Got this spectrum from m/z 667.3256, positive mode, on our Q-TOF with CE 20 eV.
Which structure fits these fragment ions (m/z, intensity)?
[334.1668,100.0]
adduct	[2M+H]+
formula	C19H19N5O
